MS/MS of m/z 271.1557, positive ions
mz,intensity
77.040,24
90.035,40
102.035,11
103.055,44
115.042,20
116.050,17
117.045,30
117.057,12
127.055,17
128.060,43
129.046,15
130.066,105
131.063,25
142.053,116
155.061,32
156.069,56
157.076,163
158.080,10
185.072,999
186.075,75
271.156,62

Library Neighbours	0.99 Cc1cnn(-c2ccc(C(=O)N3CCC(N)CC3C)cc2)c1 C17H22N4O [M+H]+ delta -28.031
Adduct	[M+H]+
Neutral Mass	270.1481
Formula	C15H18N4O
Fragments	185.072 C11H9N2O+, 157.076 C10H9N2+, 156.069 C10H8N2+, 155.061 C10H7N2+, 142.053 C9H6N2+, 130.066 C9H8N+, 90.035 C6H4N+
Rdbe	9
Groups	amide; primary amine; benzene ring; pyrrolidine; pyrazole
Smiles	Cc1cnn(-c2ccc(C(=O)N3CCC(N)C3)cc2)c1
Instrument	Bruker timsTOF Pro 2
Collision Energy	stepped 20/40/60 eV
Ccs	167.4
